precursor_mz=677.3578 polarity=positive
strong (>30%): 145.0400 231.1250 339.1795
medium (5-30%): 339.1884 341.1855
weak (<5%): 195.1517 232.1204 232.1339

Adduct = [2M+H]+
Formula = C19H22N4O2
Fragments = 231.1250 C12H15N4O+, 145.0400 C8H5N2O+
Groups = amide; benzene ring; piperazine; imidazole
Name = 5-[4-(cyclohex-3-ene-1-carbonyl)piperazine-1-carbonyl]-1H-1,3-benzodiazole
Smiles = O=C(c1ccc2[nH]cnc2c1)N1CCN(C(=O)C2CC=CCC2)CC1
Instrument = Bruker timsTOF Pro 2
Collision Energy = 40 eV
Ccs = 259.8
